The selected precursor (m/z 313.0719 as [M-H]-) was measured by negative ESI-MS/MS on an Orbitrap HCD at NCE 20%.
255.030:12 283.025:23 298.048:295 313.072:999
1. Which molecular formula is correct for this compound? C17H14O6
2. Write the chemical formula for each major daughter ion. 298.048 C16H10O6-
3. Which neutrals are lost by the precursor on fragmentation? CH3 (a methyl radical) to 298.048
4. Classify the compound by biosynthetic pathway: Shikimates and Phenylpropanoids; Flavonoids
5. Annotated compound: Ermanin
6. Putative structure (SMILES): c1cc(OC)ccc1-c1oc2cc(O)cc(O)c2c(=O)c1OC
7. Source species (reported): Tanacetum microphyllum, Agnorhiza bolanderi, Zingiber zerumbet, Zingiber ottensii and 5 more
